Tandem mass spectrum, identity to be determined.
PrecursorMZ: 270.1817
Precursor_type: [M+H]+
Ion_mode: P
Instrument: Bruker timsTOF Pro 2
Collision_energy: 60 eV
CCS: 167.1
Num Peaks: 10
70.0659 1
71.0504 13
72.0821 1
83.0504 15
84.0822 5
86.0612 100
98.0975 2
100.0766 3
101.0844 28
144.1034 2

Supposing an [M+H]+ ion, M works out to 270.1817 - 1.0073 = 269.1744 Da.
Got 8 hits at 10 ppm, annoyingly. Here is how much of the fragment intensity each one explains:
C13H23N3O3 +1.8 ppm, 100%
C10H24FN3O4 -2.5 ppm, 17%
C11H25F2N3S +2.6 ppm, 13%
C7H24N7O2P +5.6 ppm, 91%
C11H20FN7 -7.4 ppm, 99%
Spectrum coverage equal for C13H23N3O3 and C11H20FN7. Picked C13H23N3O3, +1.8 ppm, RDBE 4.
Fragment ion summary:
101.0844 C5H11NO+, loss of C8H13N2O2
86.0612 C4H8NO+, loss of C9H16N2O2
84.0822 C5H10N+, loss of C8H14N2O3
83.0504 C5H7O+, loss of C8H17N3O2
71.0504 C4H7O+, loss of C9H17N3O2
We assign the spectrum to (3-{[(5-tert-butyl-1,2,4-oxadiazol-3-yl)methyl](methyl)amino}oxolan-3-yl)methanol, formula C13H23N3O3, SMILES CN(Cc1noc(C(C)(C)C)n1)C1(CO)CCOC1.
